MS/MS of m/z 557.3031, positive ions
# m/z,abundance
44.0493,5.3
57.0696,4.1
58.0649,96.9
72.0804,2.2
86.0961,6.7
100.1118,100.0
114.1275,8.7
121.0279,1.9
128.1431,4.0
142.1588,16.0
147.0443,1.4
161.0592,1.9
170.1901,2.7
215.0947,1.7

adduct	[M+H]+
neutral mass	556.2971
formula	C31H44N2O5S
precursor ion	C31H45N2O5S+
fragments	142.1588 C9H20N+; 114.1275 C7H16N+; 100.1118 C6H14N+; 86.0961 C5H12N+; 57.0696 C4H9+
diagnostic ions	57.0696 = butyl cation
smiles	CCCCc1oc2ccc(NS(C)(=O)=O)cc2c1C(=O)c1ccc(OCCCN(CCCC)CCCC)cc1
name	Dronedarone
instrument	Orbitrap ID-X
collision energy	NCE 60%
